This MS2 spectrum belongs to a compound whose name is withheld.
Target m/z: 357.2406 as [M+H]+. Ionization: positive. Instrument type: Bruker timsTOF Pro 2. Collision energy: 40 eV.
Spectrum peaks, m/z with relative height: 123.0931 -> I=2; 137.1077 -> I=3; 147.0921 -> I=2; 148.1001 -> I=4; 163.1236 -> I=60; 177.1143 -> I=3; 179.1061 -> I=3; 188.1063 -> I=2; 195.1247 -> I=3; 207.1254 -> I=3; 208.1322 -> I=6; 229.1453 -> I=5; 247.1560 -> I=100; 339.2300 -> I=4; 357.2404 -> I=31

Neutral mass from [M+H]+: 357.2406 - 1.0073 = 356.2333 Da.
26 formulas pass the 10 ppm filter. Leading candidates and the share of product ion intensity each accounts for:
C11H30ClFN10 +1.6 ppm, 59%
C19H28N6O +2.4 ppm, 99%
C19H36N2S2 +3.7 ppm, 88%
m/z 229.1453 cannot arise from C19H36N2S2, but from C19H28N6O it is readily C13H17N4+.
best_formula=C19H28N6O ppm_error=+2.4 rdbe=9
Breaking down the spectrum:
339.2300 C19H27N6+, loss of water (H2O)
247.1560 C13H19N4O+, loss of C6H10N2
229.1453 C13H17N4+, loss of C6H12N2O
208.1322 C10H16N4O+, loss of C9H13N2
195.1247 C9H15N4O+, loss of C10H14N2
163.1236 C10H15N2+, loss of C9H14N4O
148.1001 C9H12N2+, loss of C10H17N4O
Putative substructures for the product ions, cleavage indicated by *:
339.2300 *CC1CCCN1c1cc(N2CCCC2c2c(C)nn(C)c2C)ncn1
247.1560 *C1CCCN1c1cc(N2CCCC2CO)ncn1
229.1453 *CC1CCCN1c1cc(N2CCCC2*)ncn1
208.1322 *CN(*)c1cc(N2CCCC2CO)ncn1
We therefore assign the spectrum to Cc1nn(C)c(C)c1C1CCCN1c1cc(N2CCCC2CO)ncn1, a compound of formula C19H28N6O.
FYI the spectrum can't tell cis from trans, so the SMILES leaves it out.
